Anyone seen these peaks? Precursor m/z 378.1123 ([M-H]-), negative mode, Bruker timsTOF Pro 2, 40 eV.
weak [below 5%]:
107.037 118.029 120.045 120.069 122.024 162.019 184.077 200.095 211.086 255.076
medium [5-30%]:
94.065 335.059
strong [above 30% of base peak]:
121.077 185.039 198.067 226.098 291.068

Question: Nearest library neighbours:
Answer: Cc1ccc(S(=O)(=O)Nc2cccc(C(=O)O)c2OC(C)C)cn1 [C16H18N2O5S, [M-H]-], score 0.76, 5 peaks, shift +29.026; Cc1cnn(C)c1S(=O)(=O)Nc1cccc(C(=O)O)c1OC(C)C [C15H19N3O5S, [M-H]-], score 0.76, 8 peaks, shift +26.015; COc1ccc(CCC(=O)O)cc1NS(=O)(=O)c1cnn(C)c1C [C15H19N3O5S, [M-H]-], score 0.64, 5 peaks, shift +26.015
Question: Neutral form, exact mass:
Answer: 379.1202
Question: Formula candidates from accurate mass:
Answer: C17H21N3O5S (-1.6 ppm), C14H28ClF2NO2S2 (-5.9 ppm), C13H20F2N5O4P (-6.6 ppm), C15H18FN7O2S (-8.2 ppm); 122 CHNOPSFCl formulas within 10 ppm
Question: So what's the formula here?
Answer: C17H21N3O5S
Question: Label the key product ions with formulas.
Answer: 335.059 C14H13N3O5S-; 185.039 C7H9N2O2S-; 121.077 C7H9N2-; 120.069 C7H8N2-; 120.045 C7H6NO-; 118.029 C7H4NO-; 94.065 C6H8N-
Question: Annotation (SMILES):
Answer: CC(C)Oc1c(NS(=O)(=O)c2c(C3CC3)cnn2C)cccc1C(=O)O
Question: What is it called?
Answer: 3-(4-cyclopropyl-1-methyl-1H-pyrazole-5-sulfonamido)-2-(propan-2-yloxy)benzoic acid
